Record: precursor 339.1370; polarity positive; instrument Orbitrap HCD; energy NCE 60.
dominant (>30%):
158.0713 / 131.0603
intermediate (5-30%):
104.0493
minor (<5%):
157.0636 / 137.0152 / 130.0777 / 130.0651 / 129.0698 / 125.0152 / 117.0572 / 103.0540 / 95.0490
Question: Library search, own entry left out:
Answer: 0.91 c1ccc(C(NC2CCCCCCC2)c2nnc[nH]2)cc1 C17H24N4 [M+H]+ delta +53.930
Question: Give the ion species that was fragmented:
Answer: [M+H]+
Question: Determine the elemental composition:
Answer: C19H19ClN4
Question: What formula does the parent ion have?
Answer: C19H20ClN4+
Question: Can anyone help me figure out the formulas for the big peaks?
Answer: 158.0713 C9H8N3+; 130.0777 C10H10+; 130.0651 C9H8N+; 117.0572 C8H7N+; 104.0493 C7H6N+; 103.0540 C8H7+
Question: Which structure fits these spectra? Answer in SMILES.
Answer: Clc1cccc(C2(CNC(c3ccccc3)c3ncn[nH]3)CC2)c1
